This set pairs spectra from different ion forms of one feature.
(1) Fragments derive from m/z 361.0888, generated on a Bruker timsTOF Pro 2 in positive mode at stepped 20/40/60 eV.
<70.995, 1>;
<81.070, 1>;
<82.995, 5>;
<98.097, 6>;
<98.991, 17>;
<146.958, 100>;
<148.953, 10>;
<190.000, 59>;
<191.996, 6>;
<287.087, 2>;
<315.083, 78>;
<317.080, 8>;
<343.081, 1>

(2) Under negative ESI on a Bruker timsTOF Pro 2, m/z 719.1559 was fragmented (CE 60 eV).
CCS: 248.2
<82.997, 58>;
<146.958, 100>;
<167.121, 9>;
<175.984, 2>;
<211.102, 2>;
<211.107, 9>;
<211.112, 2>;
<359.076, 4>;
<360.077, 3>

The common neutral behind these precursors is 360.0815 from 361.0888 as [M+H]+; 360.0816 from 719.1559 as [2M-H]-.
{"formula": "C14H20N2O5S2", "fragments": "from the [M+H]+ precursor, 315.083 C13H19N2O3S2+, 191.996 C5H6NO5S+, 190.000 C6H8NO2S2+, 146.958 C4H3O2S2+, 98.097 C6H12N+", "smiles": "CN(CC(=O)NC1(C(=O)O)CCCCC1)S(=O)(=O)c1cccs1"}
